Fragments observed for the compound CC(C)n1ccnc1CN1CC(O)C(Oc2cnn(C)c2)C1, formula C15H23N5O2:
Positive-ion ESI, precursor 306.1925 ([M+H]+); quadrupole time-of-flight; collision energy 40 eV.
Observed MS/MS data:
low abundance (0-5%) at m/z 111.056 [C5H7N2O+],111.092 [C6H11N2+].
less abundant (5-30%) at m/z 98.061 [C5H8NO+],99.068.
abundant (30-100%) at m/z 81.045 [C4H5N2+],82.066 [C5H8N+],123.093 [C7H11N2+],196.109 [C9H14N3O2+].
Collision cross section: 174.3
